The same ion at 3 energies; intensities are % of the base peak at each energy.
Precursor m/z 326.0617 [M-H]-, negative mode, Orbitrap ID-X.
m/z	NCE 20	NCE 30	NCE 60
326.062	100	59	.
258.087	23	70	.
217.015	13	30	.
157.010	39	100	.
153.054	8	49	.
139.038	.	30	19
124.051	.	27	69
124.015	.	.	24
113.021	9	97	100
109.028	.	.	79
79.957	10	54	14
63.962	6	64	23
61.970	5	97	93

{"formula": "C13H14FN3O4S", "smiles": "COc1ncc(NS(=O)(=O)Cc2ccccc2F)c(OC)n1"}
